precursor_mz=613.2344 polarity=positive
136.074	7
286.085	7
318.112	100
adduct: [2M+Na]+
neutral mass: 295.1220
formula: C15H18FNO4
fragments: 318.112 C15H18FNNaO4+, 286.085 C14H14FNNaO3+, 136.074 C6H11NNaO+
groups: carboxylic acid; amide; methoxy; benzene ring; pyrrolidine; aryl fluoride
smiles: COCC1(C(=O)O)CCCN1C(=O)c1cc(F)ccc1C
instrument: Bruker timsTOF Pro 2
collision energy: stepped 20/40/60 eV
ccs: 234.0
